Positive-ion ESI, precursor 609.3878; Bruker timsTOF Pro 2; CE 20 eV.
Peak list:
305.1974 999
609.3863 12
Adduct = [2M+H]+
Neutral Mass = 304.1899
Formula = C16H24N4O2
Fragments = 305.1974 C16H25N4O2+
